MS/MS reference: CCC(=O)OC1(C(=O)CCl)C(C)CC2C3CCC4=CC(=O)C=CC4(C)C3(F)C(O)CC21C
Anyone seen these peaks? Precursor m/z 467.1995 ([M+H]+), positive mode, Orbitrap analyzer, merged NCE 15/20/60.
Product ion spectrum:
high, > 30 %: 147.080 [C10H11O+] / 355.147 [C19H25ClFO3+] / 279.175 [C17H24FO2+] / 121.065 [C8H9O+] / 278.167 [C17H23FO2+] / 263.144 [C16H20FO2+] / 171.081 [C12H11O+] / 159.081 [C11H11O+] / 185.073 [C10H14ClO+] / 187.076 [C12H11O2+] / 373.158 [C19H27ClFO4+] / 107.085 [C8H11+]
